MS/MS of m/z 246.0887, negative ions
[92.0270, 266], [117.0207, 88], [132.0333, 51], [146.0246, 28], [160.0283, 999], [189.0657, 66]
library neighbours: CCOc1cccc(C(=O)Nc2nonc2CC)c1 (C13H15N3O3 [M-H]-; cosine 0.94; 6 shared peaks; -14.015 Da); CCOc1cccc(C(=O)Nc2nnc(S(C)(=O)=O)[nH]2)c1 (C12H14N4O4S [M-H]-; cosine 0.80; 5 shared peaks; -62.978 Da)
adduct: [M-H]-
formula: C12H13N3O3
precursor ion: C12H12N3O3-
smiles: CCOc1cccc(C(=O)Nc2nonc2C)c1
instrument: Bruker timsTOF Pro 2
collision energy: 40 eV
ccs: 159.4
